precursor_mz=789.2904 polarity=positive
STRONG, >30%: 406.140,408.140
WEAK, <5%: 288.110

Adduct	[2M+Na]+
Formula	C20H22ClN5O
Instrument	Bruker timsTOF Pro 2
Collision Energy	40 eV
Ccs	259.1
